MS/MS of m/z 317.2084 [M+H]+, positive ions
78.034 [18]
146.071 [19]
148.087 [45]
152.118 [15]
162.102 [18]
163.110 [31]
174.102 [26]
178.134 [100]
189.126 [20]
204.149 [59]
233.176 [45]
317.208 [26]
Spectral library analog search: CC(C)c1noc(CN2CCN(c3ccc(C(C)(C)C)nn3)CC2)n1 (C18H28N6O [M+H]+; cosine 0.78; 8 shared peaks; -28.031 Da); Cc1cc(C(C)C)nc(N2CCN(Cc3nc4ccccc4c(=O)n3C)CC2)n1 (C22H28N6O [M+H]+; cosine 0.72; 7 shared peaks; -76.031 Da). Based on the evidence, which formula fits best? C16H24N6O. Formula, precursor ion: C16H25N6O+. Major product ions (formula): 233.176 C13H21N4+; 204.149 C12H18N3+; 189.126 C11H15N3+; 178.134 C10H16N3+; 174.102 C10H12N3+; 163.110 C9H13N3+; 148.087 C8H10N3+; 146.071 C8H8N3+. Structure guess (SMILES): C(C)(C)(C)c1cc(N2CCN(Cc3nc(C)no3)CC2)ncn1. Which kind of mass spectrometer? Orbitrap ID-X, MSn scans merged into one pseudo-MS2. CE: NCE 20/40/45/60 merged.
